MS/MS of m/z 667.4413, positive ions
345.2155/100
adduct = [2M+Na]+
formula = C18H30N2O3
fragments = 345.2155 C18H30N2NaO3+
instrument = Bruker timsTOF Pro 2
collision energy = 40 eV
ccs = 268.0
